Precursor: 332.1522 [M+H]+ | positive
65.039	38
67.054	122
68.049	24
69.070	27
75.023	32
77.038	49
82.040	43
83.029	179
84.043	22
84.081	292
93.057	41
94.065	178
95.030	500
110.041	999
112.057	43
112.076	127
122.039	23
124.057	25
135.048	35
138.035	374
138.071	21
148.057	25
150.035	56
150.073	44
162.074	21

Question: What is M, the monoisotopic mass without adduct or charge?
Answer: 331.1445
Question: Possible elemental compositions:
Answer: C13H27F2NO2S2 (-0.6 ppm), C16H18FN5O2 (+1.4 ppm), C16H26FNOS2 (+2.8 ppm), C8H23ClFN9S (-6.2 ppm), C19H25NS2 (+6.3 ppm); 44 CHNOPSFCl formulas within 10 ppm
Question: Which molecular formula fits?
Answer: C16H18FN5O2
Question: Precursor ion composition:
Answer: C16H19FN5O2+
Question: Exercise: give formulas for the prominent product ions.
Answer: 150.035 C8H5FNO+; 138.035 C7H5FNO+; 112.076 C6H10NO+; 110.041 C6H5FN+; 95.030 C6H4F+; 94.065 C6H8N+; 84.081 C5H10N+; 67.054 C5H7+
Question: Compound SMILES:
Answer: O=C(Nc1cccc(F)c1)C1CCN(C(=O)Nc2cn[nH]c2)CC1
Question: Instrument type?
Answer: Bruker timsTOF Pro 2
Question: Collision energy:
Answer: 60 eV
Question: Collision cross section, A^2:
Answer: 180.1
